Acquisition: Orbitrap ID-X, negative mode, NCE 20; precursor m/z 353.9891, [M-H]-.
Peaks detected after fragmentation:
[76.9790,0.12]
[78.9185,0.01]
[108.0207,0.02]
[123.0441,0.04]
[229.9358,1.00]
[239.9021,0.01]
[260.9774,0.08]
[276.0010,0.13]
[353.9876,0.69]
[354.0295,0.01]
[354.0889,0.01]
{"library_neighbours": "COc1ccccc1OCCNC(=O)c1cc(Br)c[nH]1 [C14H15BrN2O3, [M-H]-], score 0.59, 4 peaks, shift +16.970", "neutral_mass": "354.9973", "formula": "C14H15BrNO3P", "smiles": "Brc1cccc(NP(C)(=O)Oc2ccc(OC)cc2)c1"}
